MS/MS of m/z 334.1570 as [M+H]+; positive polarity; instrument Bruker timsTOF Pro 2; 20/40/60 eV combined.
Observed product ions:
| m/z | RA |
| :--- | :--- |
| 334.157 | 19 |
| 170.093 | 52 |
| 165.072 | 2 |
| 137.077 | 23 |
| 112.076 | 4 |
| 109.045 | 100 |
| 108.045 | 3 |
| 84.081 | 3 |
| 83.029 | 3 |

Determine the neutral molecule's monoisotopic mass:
333.1489
Formula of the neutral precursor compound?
C17H20FN3O3
Label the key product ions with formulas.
170.093 C7H12N3O2+; 137.077 C9H10F+; 112.076 C6H10NO+; 109.045 C7H6F+
Do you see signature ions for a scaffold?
109.045 = fluorobenzyl; 84.081 = tetrahydropyridinium (piperidine type)
Degree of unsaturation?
9
Structure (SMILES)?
CC(Cc1ccccc1F)C(=O)N1CCC(c2n[nH]c(=O)o2)CC1
